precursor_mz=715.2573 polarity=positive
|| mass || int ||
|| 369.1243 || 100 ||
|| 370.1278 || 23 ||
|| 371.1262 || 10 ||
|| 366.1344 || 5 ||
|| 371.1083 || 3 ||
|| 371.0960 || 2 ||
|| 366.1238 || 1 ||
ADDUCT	[2M+Na]+
FORMULA	C18H22N2O3S
INSTRUMENT	Bruker timsTOF Pro 2
COLLISION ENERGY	stepped 20/40/60 eV
CCS	258.6
